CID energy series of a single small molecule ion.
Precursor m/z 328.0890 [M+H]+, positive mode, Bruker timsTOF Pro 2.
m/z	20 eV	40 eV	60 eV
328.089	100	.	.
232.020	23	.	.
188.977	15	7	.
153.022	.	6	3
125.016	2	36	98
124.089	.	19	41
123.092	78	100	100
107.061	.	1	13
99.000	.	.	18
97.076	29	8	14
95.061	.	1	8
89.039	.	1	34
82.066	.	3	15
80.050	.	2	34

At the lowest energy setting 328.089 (C14H19ClN3O2S+) is the base peak; at the highest, 123.092 (C7H11N2+) is.
FRAGMENTS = 232.020 C9H11ClNO2S+; 188.977 C7H6ClO2S+; 125.016 C7H6Cl+; 123.092 C7H11N2+; 107.061 C6H7N2+; 97.076 C5H9N2+; 89.039 C7H5+; 80.050 C5H6N+
FORMULA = C14H18ClN3O2S
SMILES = Cc1ccc(S(=O)(=O)NC(C)c2cn(C)nc2C)cc1Cl
